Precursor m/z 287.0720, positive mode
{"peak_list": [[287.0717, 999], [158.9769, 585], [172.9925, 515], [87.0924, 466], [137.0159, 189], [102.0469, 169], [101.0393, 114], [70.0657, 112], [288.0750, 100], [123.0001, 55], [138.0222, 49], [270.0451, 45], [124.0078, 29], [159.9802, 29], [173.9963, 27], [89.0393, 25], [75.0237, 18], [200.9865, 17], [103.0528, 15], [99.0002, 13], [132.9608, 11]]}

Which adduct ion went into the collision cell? [M+H]+. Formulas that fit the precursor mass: C13H16Cl2N2O (+2.6 ppm), C16H14O3S (-5.7 ppm), C13H15FO4S (-9.7 ppm); 51 CHNOPSFCl formulas within 10 ppm. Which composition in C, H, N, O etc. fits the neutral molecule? C13H16Cl2N2O. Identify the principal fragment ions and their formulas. 172.9925 C8H7Cl2+; 158.9769 C7H5Cl2+; 87.0924 C4H11N2+. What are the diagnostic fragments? 70.0657 = pyrrolinium (proline/pyrrolidine immonium). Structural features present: amide; primary amine; benzene ring; pyrrolidine; aryl chloride. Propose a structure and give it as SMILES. c1cc(Cl)cc(Cl)c1CCC(=O)N1CCC(N)C1. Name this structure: 1-(3-aminopyrrolidin-1-yl)-3-(2,4-dichlorophenyl)propan-1-one. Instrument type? Bruker timsTOF Pro 2. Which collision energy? stepped 20/40/60 eV. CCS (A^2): 161.2.
